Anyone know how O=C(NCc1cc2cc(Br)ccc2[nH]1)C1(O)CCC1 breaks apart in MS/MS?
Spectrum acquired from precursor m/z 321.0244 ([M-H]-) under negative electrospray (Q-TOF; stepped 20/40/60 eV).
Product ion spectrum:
dominant, >30%:
222.9875
intermediate, 5-30%:
78.9180,222.9999,303.0143,321.0229
CCS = 187.5
